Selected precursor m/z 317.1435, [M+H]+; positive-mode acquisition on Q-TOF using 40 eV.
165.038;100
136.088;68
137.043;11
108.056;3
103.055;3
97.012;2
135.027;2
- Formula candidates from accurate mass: C16H20N4OS (+1.4 ppm), C11H20F4N4S (+5.5 ppm), C12H20N4O6 (-6.5 ppm); 42 CHNOPSFCl formulas within 10 ppm
- Formula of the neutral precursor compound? C16H20N4OS
- What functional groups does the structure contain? amide; thiophene
- Suggested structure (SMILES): O=C(NCCc1nnc2n1CCC2)c1csc2c1CCCC2
- Identity: N-(2-{5H,6H,7H-pyrrolo[2,1-c][1,2,4]triazol-3-yl}ethyl)-4,5,6,7-tetrahydro-1-benzothiophene-3-carboxamide
